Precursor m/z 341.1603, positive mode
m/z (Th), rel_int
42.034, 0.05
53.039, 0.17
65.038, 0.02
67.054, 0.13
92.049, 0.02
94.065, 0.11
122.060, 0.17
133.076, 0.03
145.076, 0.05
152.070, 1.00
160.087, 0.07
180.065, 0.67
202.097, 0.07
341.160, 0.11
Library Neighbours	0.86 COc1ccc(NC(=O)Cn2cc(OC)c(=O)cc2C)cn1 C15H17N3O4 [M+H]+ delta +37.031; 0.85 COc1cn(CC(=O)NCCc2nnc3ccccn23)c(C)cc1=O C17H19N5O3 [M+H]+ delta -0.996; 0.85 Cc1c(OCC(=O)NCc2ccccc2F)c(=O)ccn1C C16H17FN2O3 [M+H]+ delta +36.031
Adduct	[M+H]+
Neutral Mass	340.1535
Formula	C18H20N4O3
Precursor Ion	C18H21N4O3+
Fragments	202.097 C11H12N3O+, 180.065 C9H10NO3+, 160.087 C9H10N3+, 152.070 C8H10NO2+, 145.076 C9H9N2+, 122.060 C7H8NO+, 94.065 C6H8N+, 42.034 C2H4N+
Smiles	COc1cn(CC(=O)NCc2nc3ccccc3n2C)c(C)cc1=O
Instrument	Orbitrap ID-X, MSn scans merged into one pseudo-MS2
Collision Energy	merged NCE 20/30/40/60
